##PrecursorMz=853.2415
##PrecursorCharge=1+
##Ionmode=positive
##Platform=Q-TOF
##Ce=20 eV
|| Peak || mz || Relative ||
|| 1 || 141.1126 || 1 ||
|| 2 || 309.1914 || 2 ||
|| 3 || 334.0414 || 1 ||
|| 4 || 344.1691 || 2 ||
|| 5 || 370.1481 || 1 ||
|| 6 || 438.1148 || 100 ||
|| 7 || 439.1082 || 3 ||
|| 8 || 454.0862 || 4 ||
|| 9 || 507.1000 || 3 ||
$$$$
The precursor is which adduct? [2M+Na]+
Neutral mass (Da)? 415.1256
What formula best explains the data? C20H16F3N5O2
Resolved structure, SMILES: CC1=C(C(=O)Nc2ccccc2)C(c2cccc(O)c2)n2nc(C(F)(F)F)nc2N1
Identity: 7-(3-hydroxyphenyl)-5-methyl-N-phenyl-2-(trifluoromethyl)-4H,7H-[1,2,4]triazolo[1,5-a]pyrimidine-6-carboxamide
